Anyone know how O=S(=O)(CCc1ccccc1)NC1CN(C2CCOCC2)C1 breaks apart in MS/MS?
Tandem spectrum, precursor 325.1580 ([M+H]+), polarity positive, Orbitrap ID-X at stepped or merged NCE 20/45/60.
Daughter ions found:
325.1578:100 C16H25N2O3S+; 105.0695:80 C8H9+; 70.0647:14 C4H8N+; 79.0538:8 C6H7+; 114.0910:7 C6H12NO+; 103.0538:5 C8H7+; 96.0804:3 C6H10N+; 67.0539:2 C5H7+
